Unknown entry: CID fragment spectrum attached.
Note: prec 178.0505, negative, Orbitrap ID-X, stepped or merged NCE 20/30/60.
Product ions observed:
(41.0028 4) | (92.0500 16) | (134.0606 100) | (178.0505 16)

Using [M-H]-, the arithmetic 178.0505 + 1.0073 gives 179.0578 Da for M.
Note: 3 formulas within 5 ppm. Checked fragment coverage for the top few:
C7H11F2NS -1.4 ppm, 13%
C4H10ClN5O +2.2 ppm, 3%
C9H9NO3 -2.6 ppm, 100%
Second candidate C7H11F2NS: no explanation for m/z 134.0606. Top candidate C9H9NO3: C8H8NO-.
Best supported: C9H9NO3, mass error -2.6 ppm, RDBE 6.
Identify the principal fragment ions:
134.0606 C8H8NO-, loss of carbon dioxide (CO2)
92.0500 C6H6N-, loss of C3H2O3
41.0028 C2HO-, loss of C7H7NO2
Annotation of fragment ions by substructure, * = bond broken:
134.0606 *c1ccc(NC(C)=O)cc1
92.0500 *Nc1ccc(*)cc1
Compound: 4-Acetamidobenzoic acid. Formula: C9H9NO3. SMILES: CC(=O)Nc1ccc(C(=O)O)cc1.
What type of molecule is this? Benzenoids / Benzene and substituted derivatives
Which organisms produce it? Baeospora myosura
